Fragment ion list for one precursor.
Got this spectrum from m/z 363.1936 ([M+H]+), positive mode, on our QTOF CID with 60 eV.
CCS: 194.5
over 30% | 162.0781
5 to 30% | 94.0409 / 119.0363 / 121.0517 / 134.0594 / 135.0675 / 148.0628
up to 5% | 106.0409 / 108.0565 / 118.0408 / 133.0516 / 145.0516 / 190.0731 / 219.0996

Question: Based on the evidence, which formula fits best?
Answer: C20H22N6O
Question: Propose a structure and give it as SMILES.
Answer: Cc1ccccc1C1=CCN(C(=O)CN(C)c2ncnc3nc[nH]c23)CC1
